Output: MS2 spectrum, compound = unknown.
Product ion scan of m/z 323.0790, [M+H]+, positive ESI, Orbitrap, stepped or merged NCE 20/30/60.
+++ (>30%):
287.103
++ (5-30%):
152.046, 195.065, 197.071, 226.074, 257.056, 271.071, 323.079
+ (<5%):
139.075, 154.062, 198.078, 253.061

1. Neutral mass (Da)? 322.0720
2. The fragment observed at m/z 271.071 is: C14H11N2O4+
3. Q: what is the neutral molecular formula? C15H15ClN2O4
4. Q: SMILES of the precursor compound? COc1cc(C(=O)Nc2cccc(Cl)n2)cc(OC)c1OC
